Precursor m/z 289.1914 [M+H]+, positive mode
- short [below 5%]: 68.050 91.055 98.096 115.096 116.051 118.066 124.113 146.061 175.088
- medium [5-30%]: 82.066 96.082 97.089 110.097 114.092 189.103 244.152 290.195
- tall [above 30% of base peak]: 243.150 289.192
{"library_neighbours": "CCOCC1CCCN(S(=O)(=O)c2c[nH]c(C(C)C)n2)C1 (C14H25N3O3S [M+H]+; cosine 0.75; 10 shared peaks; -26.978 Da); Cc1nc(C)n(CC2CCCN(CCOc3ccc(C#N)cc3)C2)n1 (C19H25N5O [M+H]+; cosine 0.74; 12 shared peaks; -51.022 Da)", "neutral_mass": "288.1838", "formula": "C17H24N2O2", "smiles": "CCOCC1CCN(CCOc2cccc(C#N)c2)CC1", "instrument": "Bruker timsTOF Pro 2", "collision_energy": "20/40/60 eV combined", "ccs": "173.7"}
